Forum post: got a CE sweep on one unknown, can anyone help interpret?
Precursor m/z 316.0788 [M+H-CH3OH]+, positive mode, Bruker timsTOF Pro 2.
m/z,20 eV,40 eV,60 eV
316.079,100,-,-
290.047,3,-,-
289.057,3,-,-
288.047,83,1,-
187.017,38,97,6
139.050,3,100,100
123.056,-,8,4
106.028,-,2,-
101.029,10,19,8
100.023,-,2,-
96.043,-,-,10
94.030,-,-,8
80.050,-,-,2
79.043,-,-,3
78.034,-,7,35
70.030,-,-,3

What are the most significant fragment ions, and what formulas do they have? 288.047 C10H14N3O3S2+; 187.017 C6H7N2O3S+; 101.029 C4H7NS+; 78.034 C5H4N+
Based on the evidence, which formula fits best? C13H21N3O4S2
Write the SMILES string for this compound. COCCN(C1CCSC1)S(=O)(=O)c1cc(C(N)=O)n(C)c1
